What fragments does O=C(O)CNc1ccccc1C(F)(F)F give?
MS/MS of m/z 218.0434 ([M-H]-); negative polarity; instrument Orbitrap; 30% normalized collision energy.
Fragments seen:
145.0265	100
134.0406	39
174.0530	11
189.0163	6
218.0427	5
68.9953	3
